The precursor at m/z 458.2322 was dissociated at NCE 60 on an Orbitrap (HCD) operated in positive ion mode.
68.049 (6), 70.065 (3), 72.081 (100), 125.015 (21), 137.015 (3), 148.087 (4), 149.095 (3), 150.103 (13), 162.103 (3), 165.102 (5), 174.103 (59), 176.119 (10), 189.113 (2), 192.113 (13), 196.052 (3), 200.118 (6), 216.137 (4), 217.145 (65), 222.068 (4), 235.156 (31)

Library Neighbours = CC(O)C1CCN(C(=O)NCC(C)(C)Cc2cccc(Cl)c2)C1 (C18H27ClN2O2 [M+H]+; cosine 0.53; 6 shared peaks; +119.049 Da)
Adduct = [M+H]+
Neutral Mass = 457.2245
Candidate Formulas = C17H31F4N7OS (+0.5 ppm), C24H32ClN5O2 (+1.0 ppm), C14H32F5N7O2S (-2.0 ppm), C14H32FN9O5S (+4.0 ppm); 63 CHNOPSFCl formulas within 5 ppm
Formula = C24H32ClN5O2
Class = Piperazines
Name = Ipatasertib
Smiles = CC(C)NCC(C(=O)N1CCN(c2ncnc3c2C(C)CC3O)CC1)c1ccc(Cl)cc1
